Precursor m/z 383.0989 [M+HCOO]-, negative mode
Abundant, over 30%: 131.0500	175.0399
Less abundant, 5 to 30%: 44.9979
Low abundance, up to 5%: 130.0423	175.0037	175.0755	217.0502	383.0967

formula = C16H18O8
fragments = 175.0399 C10H7O3-; 131.0500 C9H7O-; 44.9979 CHO2-
class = Coumarin glycosides
smiles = Cc1cccc2oc(=O)cc(OC3OC(CO)C(O)C(O)C3O)c12
name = Gerberinside
reported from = Ethulia conyzoides, Gerbera jamesonii, Gerbera delavayi, Ethulia vernonioides
instrument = Orbitrap ID-X
collision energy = stepped or merged NCE 15/20/60
